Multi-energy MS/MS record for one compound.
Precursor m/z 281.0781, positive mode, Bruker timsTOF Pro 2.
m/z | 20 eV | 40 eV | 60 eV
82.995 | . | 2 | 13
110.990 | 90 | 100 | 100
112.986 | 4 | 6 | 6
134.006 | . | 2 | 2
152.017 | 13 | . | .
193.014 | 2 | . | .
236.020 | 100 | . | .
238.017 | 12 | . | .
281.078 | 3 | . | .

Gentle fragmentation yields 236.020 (C11H10NOS2+) as the main ion, while stronger fragmentation makes 110.990 (C5H3OS+) the main ion.
- Adduct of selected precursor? [M+H]+
- Propose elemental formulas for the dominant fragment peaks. 236.020 C11H10NOS2+; 152.017 C7H6NOS+; 110.990 C5H3OS+; 82.995 C4H3S+
- Give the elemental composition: C13H16N2OS2
- Translate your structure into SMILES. CN(C)C(CNC(=O)c1cccs1)c1cccs1
- Name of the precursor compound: N-[2-(dimethylamino)-2-(thiophen-2-yl)ethyl]thiophene-2-carboxamide
